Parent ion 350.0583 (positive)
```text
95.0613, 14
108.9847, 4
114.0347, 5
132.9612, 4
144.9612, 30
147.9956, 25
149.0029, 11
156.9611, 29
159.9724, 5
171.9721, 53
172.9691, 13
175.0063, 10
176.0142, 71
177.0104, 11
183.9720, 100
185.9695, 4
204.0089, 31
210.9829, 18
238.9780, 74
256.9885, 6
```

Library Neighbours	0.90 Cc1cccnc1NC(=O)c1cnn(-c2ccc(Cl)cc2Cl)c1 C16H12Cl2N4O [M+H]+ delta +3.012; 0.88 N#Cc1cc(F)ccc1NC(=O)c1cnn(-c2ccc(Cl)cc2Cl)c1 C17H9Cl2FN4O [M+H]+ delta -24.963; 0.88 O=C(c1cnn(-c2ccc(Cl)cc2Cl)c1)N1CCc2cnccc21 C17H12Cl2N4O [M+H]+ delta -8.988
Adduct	[M+H]+
Neutral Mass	349.0497
Formula	C15H13Cl2N5O
Fragments	238.9780 C10H5Cl2N2O+; 210.9829 C9H5Cl2N2+; 175.0063 C9H4ClN2+; 144.9612 C6H3Cl2+; 108.9847 C6H2Cl+; 95.0613 C5H7N2+
Smiles	O=C(NCCc1cn[nH]c1)c1cn(-c2ccc(Cl)c(Cl)c2)cn1
Instrument	Bruker timsTOF Pro 2
Collision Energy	60 eV
Ccs	185.8
